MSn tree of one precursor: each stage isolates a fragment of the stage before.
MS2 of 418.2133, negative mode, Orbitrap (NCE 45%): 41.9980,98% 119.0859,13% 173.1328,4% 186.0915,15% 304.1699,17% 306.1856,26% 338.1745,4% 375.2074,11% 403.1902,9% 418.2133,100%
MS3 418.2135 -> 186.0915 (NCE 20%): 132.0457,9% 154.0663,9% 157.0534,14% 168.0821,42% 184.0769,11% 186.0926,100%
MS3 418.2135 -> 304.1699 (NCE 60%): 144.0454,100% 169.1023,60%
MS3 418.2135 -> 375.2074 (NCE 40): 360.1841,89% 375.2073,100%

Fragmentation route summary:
C25H28N3O3- -(C13H16N2O2)-> C12H12NO-
C25H28N3O3- -(C4H6N2O2)-> C21H22NO-
C25H28N3O3- -(CHNO)-> C24H27N2O2-
ADDUCT	[M-H]-
FORMULA	C25H29N3O3
SMILES	Cc1ccc(CC2CCN(C(=O)c3ccc(C4(C)NC(=O)NC4=O)cc3)CC2)cc1C
